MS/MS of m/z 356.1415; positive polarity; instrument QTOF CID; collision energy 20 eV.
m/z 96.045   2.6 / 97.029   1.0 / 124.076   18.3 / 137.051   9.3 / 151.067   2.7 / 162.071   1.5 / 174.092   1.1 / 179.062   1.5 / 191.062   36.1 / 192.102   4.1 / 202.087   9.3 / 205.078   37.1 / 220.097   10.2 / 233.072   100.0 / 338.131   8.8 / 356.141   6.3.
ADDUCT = [M+H]+
FORMULA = C19H18FN3O3
FRAGMENTS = 338.131 C19H17FN3O2+; 233.072 C12H10FN2O2+; 205.078 C11H10FN2O+; 192.102 C11H14NO2+; 191.062 C10H8FN2O+; 137.051 C7H6FN2+; 124.076 C7H10NO+
RDBE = 12
GROUPS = amide, phenol, benzene ring, aryl fluoride
SMILES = Cc1ccc(NC(=O)CCCc2nc(-c3ccc(F)cc3)no2)c(O)c1
